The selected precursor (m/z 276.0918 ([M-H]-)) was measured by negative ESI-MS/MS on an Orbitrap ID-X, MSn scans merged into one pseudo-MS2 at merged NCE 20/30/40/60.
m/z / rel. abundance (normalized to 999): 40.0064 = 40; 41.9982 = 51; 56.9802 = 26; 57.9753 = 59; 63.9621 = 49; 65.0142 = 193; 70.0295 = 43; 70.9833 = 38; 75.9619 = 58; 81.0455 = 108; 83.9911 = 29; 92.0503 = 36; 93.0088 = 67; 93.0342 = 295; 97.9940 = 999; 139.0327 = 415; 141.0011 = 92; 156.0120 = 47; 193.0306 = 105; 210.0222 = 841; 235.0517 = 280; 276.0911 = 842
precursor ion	C12H14N5OS-
formula	C12H15N5OS
groups	amide, pyrazole, thiazole
smiles	Cn1nccc1CNC(=O)c1cnc(NC2CC2)s1
